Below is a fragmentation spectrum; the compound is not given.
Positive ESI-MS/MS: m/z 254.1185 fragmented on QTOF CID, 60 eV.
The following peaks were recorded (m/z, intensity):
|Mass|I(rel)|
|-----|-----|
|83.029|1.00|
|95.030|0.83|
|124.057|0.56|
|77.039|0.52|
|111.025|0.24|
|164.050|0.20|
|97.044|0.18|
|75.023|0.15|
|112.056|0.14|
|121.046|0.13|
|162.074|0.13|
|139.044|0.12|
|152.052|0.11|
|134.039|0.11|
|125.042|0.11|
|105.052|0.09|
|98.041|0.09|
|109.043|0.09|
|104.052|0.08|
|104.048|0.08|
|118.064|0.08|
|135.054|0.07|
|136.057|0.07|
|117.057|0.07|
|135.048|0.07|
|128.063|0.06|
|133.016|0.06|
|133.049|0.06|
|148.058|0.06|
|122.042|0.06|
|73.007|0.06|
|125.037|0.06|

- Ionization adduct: [M+H]+
- What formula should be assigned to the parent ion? C13H17FNO3+
- Which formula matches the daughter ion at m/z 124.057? C7H7FN+
- The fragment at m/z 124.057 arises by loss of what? C6H10O3
- Any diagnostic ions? 77.039 = phenyl
- Formula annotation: C13H16FNO3
- Total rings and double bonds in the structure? 6
- What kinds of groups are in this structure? amide; methoxy; benzene ring; aryl fluoride
- Write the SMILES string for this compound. COCC(=O)Nc1ccc(F)cc1OCC1CC1
